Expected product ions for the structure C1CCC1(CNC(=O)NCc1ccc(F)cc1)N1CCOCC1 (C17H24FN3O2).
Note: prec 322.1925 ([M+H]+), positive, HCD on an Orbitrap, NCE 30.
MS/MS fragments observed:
84.0806 100 C5H10N+
197.1283 94 C10H17N2O2+
98.0960 87 C6H12N+
105.0695 79 C8H9+
322.1924 61 C17H25FN3O2+
154.1224 55 C9H16NO+
171.1492 51 C9H19N2O+
235.1241 43 C13H16FN2O+
88.0755 20 C4H10NO+
67.0541 12 C5H7+
202.1588 6
126.0912 3 C7H12NO+
121.0643 3 C8H9O+
